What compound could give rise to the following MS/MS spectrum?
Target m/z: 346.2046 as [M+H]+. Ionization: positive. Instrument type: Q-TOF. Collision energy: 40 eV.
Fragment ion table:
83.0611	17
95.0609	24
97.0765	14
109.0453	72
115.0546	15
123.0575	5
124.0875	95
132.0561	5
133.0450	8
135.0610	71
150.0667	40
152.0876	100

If [M+H]+ is correct, the neutral compound is 346.2046 - 1.0073 = 345.1973 Da.
Candidates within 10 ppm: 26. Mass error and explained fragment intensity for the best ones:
C16H29FN3O2P -2.4 ppm, 91%
C18H24FN5O +2.4 ppm, 95%
C15H28FN5OS -7.3 ppm, 91%
The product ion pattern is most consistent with C18H24FN5O (mass error +2.4 ppm, RDBE 9).
Key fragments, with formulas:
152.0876 C9H11FN+, loss of C9H14N4O
150.0667 C7H8N3O+, loss of C11H17FN2
135.0610 C9H8F+, loss of C9H17N5O
124.0875 C6H10N3+, loss of C12H15FN2O
109.0453 C7H6F+, loss of C11H19N5O; fluorobenzyl
95.0609 C5H7N2+, loss of C13H18FN3O
83.0611 C4H7N2+, loss of C14H18FN3O
Which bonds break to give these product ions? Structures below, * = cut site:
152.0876 *NC1CC1c1ccc(F)cc1
150.0667 *C(=O)NCC(*)c1cnn(C)c1
135.0610 *C1CC1c1ccc(F)cc1
109.0453 *C(*)c1ccc(F)cc1
Assigned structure CN(C)C(CNC(=O)NC1CC1c1ccc(F)cc1)c1cnn(C)c1; molecular formula C18H24FN5O.
